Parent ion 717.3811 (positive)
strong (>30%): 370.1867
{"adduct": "[2M+Na]+", "formula": "C17H25N5O3", "rdbe": "8", "instrument": "Bruker timsTOF Pro 2", "collision_energy": "40 eV", "ccs": "271.5"}
